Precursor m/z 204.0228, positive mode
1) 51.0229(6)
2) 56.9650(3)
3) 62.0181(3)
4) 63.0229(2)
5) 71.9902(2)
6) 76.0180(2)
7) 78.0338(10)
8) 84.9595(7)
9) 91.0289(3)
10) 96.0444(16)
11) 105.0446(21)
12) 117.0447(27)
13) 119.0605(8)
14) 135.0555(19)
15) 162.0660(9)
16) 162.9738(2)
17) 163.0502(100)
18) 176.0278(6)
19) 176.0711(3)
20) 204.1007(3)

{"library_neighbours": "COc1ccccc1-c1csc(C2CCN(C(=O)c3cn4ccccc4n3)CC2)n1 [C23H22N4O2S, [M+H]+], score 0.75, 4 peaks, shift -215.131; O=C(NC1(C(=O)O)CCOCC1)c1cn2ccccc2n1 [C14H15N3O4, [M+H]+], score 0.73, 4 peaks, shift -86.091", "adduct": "[M+H-H2O]+", "formula": "C9H7N3O2S", "precursor_ion": "C9H6N3OS+", "fragments": "176.0278 C8H6N3S+, 91.0289 C5H3N2+, 78.0338 C5H4N+", "neutral_losses": "CO (carbon monoxide) to 176.0278", "smiles": "O=C(O)c1csc(Nc2ccccn2)n1", "instrument": "Orbitrap ID-X, MSn scans merged into one pseudo-MS2", "collision_energy": "merged NCE 20/30/40/60"}
